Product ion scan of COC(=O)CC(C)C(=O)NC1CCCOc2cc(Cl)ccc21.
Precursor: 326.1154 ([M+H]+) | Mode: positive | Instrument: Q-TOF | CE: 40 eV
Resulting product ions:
181.0419  100 C10H10ClO+, 146.0729  84, 125.0156  73 C7H6Cl+, 145.0651  30 C10H9O+, 129.0552  16 C6H9O3+, 153.0469  13 C9H10Cl+, 141.0102  12 C7H6ClO+, 117.0711  8 C9H9+, 153.0112  4 C8H6ClO+, 101.0602  4 C5H9O2+, 114.0556  4 C5H8NO2+
Collision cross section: 175.9
